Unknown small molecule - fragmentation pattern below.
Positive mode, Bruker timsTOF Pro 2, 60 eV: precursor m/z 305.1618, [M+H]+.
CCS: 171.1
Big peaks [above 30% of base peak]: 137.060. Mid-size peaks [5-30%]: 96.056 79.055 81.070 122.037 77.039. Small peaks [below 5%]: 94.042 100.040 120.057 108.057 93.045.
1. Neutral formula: C15H20N4O3
2. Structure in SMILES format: CCc1oc(C(=O)N2CC(OC)CC2c2ncn[nH]2)cc1C
